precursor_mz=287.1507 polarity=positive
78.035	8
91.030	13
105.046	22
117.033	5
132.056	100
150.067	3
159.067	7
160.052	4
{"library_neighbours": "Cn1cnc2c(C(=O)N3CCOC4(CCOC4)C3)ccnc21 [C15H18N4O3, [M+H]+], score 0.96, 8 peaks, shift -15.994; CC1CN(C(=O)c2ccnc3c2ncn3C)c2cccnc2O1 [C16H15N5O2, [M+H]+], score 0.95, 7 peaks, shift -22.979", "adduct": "[M+H]+", "formula": "C15H18N4O2", "fragments": "159.067 C8H7N4+, 132.056 C7H6N3+, 78.035 C5H4N+", "smiles": "Cn1cnc2c(C(=O)N3CCOC(C4CC4)C3)ccnc21", "name": "2-cyclopropyl-4-{3-methyl-3H-imidazo[4,5-b]pyridine-7-carbonyl}morpholine", "instrument": "Bruker timsTOF Pro 2", "collision_energy": "60 eV", "ccs": "168.8"}
